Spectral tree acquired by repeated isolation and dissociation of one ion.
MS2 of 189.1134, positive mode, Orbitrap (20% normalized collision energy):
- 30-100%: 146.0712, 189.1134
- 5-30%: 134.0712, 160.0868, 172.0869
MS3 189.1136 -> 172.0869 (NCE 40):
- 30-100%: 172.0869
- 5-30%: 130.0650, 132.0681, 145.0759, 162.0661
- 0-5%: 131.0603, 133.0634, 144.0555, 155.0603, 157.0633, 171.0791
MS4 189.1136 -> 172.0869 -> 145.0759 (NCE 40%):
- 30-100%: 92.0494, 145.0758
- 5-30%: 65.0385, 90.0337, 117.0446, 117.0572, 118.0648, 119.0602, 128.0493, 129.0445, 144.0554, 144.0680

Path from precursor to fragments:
C10H13N4+ -(H3N)-> C10H10N3+ -(CHN)-> C9H9N2+
Fragmented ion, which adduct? [M+H]+. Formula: C10H12N4. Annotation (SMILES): NC1CN(c2nc3ccccc3[nH]2)C1.
